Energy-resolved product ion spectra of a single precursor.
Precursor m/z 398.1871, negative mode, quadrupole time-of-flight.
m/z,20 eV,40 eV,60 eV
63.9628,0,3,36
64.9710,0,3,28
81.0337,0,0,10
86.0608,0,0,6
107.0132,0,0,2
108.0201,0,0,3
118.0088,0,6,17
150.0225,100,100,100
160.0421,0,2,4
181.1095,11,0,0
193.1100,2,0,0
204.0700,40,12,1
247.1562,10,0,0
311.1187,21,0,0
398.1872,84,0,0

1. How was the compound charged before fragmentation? [M-H]-
2. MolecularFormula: C17H29N5O4S
3. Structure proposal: CC(C)(C)n1cc(NC(=O)N2CCCC(S(=O)(=O)N3CCOCC3)C2)cn1
4. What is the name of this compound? N-(1-tert-butyl-1H-pyrazol-4-yl)-3-(morpholine-4-sulfonyl)piperidine-1-carboxamide
